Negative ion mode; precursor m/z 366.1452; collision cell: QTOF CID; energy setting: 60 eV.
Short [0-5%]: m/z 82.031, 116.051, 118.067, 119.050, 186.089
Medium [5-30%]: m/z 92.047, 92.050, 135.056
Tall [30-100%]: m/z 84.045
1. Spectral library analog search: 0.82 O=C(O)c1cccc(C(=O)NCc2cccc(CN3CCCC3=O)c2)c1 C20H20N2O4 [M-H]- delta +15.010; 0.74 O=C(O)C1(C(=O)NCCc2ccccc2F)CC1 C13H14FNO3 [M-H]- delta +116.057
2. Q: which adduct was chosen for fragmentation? [M-H]-
3. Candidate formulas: C20H21N3O4 (-2.0 ppm), C20H24ClF2NO (+2.8 ppm), C15H21N5O6 (+9.0 ppm); 72 CHNOPSFCl formulas within 10 ppm
4. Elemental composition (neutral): C20H21N3O4
5. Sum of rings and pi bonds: 12
6. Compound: 6-methyl-5-[({4-[(2-oxopyrrolidin-1-yl)methyl]phenyl}methyl)carbamoyl]pyridine-3-carboxylic acid
7. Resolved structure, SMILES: Cc1ncc(C(=O)O)cc1C(=O)NCc1ccc(CN2CCCC2=O)cc1
